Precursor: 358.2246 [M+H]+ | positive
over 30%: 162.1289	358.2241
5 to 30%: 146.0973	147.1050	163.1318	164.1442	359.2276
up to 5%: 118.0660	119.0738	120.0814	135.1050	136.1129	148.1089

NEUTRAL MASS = 357.2165
CANDIDATE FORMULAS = C19H27N5O2 (+2.4 ppm), C18H32ClN3O2 (-2.7 ppm), C11H31N7O4S (+4.2 ppm), C16H33F2NO3S (+6.7 ppm), C12H32FN7S2 (+8.0 ppm); 29 CHNOPSFCl formulas within 10 ppm
FORMULA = C19H27N5O2
FRAGMENTS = 164.1442 C11H18N+, 162.1289 C11H16N+, 147.1050 C10H13N+, 146.0973 C10H12N+
GROUPS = tertiary amine; pyridine; pyrrolidine
SMILES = C1OCC2(c3nnc(N)o3)CN(Cc3ccc(C(C)C)nc3CC)CC12
INSTRUMENT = Bruker timsTOF Pro 2
COLLISION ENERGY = 20/40/60 eV combined
CCS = 187.5
